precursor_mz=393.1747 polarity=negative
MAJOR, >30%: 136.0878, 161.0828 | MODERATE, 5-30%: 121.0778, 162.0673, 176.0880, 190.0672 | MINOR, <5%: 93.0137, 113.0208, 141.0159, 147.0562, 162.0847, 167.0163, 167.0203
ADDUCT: [M+HCOO]-
CANDIDATE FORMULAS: C13H28N6OS2 (-0.3 ppm), C18H22F2N4O (+0.9 ppm), C13H22F6N4 (+4.7 ppm), C12H25ClN8O2 (-6.9 ppm); 45 CHNOPSFCl formulas within 10 ppm
FORMULA: C18H22F2N4O
PRECURSOR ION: C19H23F2N4O3-
FRAGMENTS: 190.0672 C11H9FNO-, 176.0880 C11H11FN-, 162.0673 C8H8N3O-, 161.0828 C8H9N4-, 147.0562 C8H7N2O-, 136.0878 C7H10N3-, 113.0208 C6H3F2-, 93.0137 C6H2F-
SMILES: Cc1cc(CNC(=O)NC(c2ccc(F)cc2F)C(C)C)nc(C)n1
INSTRUMENT: Bruker timsTOF Pro 2
COLLISION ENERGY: 40 eV
CCS: 196.0
